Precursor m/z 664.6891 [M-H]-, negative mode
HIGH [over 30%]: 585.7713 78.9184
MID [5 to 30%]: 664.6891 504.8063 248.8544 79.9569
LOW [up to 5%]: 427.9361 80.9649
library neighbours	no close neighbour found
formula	C19H10Br4O5S
fragments	585.7713 C19H9Br3O5S-; 504.8063 C19H8Br3O2-; 248.8544 C6H3Br2O-; 80.9649 HO3S-; 79.9569 O3S-; 78.9184 Br-
diagnostic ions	79.9569 = SO3 radical anion, 78.9184 = bromide
smiles	O=S1(=O)OC(c2cc(Br)c(O)c(Br)c2)(c2cc(Br)c(O)c(Br)c2)c2ccccc21
name	Bromophenol blue
instrument	Orbitrap ID-X
collision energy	NCE 20/30/60 merged
